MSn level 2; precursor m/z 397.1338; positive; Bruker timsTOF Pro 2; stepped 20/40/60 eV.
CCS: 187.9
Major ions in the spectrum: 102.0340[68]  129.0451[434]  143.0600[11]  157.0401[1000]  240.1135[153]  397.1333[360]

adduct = [M+H]+
formula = C20H20N4O3S
smiles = O=C(c1ccc2nccnc2c1)N1CCC(NS(=O)(=O)c2ccccc2)CC1
